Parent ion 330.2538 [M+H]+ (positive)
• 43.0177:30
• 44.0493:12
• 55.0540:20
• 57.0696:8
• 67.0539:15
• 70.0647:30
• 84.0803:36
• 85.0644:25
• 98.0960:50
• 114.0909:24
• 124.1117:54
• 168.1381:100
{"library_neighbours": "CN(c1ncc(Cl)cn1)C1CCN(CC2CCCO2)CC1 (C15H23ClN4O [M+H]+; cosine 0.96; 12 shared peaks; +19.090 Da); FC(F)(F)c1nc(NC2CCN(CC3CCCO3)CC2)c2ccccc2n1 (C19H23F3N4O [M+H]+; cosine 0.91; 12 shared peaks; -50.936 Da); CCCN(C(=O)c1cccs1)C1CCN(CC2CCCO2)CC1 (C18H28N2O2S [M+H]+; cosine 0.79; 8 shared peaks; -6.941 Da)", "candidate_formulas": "C20H31N3O (-0.6 ppm), C10H29F2N9O (+0.6 ppm), C15H31F4N3 (+3.4 ppm), C17H32FN3O2 (-4.0 ppm), C13H28FN9 (+4.1 ppm)", "formula": "C20H31N3O", "fragments": "168.1381 C10H18NO+; 124.1117 C8H14N+; 98.0960 C6H12N+", "smiles": "c1ccc(N2CCN(C3CCN(CC4CCCO4)CC3)CC2)cc1", "instrument": "Orbitrap ID-X", "collision_energy": "NCE 60%"}
